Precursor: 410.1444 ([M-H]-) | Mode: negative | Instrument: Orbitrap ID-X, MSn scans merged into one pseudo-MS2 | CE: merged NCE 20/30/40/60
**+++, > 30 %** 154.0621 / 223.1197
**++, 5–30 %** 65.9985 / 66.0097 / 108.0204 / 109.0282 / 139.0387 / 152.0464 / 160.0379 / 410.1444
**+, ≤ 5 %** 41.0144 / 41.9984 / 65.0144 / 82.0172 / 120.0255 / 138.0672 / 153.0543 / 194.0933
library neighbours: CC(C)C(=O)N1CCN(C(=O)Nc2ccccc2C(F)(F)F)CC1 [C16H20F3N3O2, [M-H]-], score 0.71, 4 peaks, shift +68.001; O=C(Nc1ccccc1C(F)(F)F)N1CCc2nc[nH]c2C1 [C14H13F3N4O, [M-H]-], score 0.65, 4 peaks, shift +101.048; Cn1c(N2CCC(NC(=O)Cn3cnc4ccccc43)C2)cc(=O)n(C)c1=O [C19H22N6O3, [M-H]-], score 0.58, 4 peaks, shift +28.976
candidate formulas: C18H20F3N5O3 (-0.4 ppm), C14H24F6N3O2P (+1.6 ppm), C13H23F2N7O4S (+4.0 ppm); 71 CHNOPSFCl formulas within 5 ppm
formula: C18H20F3N5O3
smiles: COc1cc(N2CCN(C(=O)Nc3cccc(C(F)(F)F)c3)CC2)nc(OC)n1
